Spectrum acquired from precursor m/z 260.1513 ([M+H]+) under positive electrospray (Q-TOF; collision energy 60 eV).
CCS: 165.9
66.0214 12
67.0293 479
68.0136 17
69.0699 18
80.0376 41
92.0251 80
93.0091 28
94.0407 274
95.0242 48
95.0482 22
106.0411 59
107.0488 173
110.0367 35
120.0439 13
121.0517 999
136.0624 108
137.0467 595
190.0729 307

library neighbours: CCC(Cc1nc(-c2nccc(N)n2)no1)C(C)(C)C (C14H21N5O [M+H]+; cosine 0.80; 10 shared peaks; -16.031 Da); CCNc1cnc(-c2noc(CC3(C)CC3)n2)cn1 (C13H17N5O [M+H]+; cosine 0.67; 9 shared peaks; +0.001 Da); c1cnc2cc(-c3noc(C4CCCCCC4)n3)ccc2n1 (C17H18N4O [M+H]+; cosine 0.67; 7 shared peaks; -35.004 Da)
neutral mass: 259.1433
formula: C13H17N5O
precursor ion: C13H18N5O+
fragments: 190.0729 C8H8N5O+, 136.0624 C5H6N5+, 121.0517 C5H5N4+, 95.0242 C4H3N2O+, 94.0407 C4H4N3+, 92.0251 C4H2N3+, 80.0376 C4H4N2+, 67.0293 C3H3N2+
smiles: CC(c1nc(-c2cc(N)ncn2)no1)C1CCCC1
